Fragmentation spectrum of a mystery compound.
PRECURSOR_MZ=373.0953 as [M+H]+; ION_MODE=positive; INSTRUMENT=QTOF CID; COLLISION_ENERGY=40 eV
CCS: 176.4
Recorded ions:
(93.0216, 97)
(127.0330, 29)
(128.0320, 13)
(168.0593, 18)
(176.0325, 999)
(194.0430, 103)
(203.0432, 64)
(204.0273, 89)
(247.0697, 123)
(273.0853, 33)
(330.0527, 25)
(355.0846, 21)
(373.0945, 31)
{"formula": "C15H15F3N4O2S", "smiles": "O=C(c1cccc(OCC(F)(F)F)n1)N1CCN(c2nccs2)CC1"}
